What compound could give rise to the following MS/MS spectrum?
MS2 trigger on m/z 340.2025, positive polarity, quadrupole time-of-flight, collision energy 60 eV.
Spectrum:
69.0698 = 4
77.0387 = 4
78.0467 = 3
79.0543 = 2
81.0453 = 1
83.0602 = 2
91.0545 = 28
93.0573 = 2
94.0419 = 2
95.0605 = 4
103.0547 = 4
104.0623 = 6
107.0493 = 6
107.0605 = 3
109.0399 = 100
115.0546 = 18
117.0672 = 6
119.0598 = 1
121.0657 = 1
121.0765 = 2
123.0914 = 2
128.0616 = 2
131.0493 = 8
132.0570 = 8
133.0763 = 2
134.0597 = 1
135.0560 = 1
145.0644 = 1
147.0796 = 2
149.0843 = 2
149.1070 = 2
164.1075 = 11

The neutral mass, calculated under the [M+H]+ assumption, is 340.2025 - 1.0073 = 339.1952 Da.
With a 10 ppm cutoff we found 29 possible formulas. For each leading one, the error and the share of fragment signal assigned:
C20H25N3O2 +1.6 ppm, 92%
C17H26FN3O3 -1.8 ppm, 92%
C13H22FN9O +6.2 ppm, 92%
C17H29N3O2S -8.3 ppm, 92%
Fragment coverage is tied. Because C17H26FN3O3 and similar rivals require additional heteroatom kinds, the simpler C20H25N3O2 is chosen (+1.6 ppm; RDBE 10).
Product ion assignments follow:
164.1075 C10H14NO+, loss of C10H12N2O
132.0570 C7H6N3+, loss of C13H20O2
131.0493 C9H7O+, loss of C11H19N3O
115.0546 C9H7+, loss of C11H19N3O2
109.0399 C5H5N2O+, loss of C15H21NO
104.0623 C8H8+, loss of C12H18N3O2
91.0545 C7H7+, loss of C13H19N3O2
Fragmentation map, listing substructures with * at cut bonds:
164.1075 *NC1(c2ccc(OC)cc2)CC1
131.0493 *Oc1ccc(C2(*)CC2)cc1
115.0546 *c1ccc(C2(*)CC2)cc1
109.0399 *C(=O)c1cc(C)n(*)n1
Identified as COc1ccc(C2(NC(=O)c3cc(C)n(C(C)C4CC4)n3)CC2)cc1 (molecular formula C20H25N3O2).
